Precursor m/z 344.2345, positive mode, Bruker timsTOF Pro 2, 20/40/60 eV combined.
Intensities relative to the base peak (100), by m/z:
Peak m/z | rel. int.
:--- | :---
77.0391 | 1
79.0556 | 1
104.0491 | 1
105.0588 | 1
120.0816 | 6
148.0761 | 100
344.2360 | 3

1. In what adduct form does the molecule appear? [M+H]+
2. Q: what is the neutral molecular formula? C20H29N3O2
3. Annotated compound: N-(1-cyclohexanecarbonylpyrrolidin-3-yl)-4-(dimethylamino)benzamide
4. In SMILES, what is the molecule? CN(C)c1ccc(C(=O)NC2CCN(C(=O)C3CCCCC3)C2)cc1
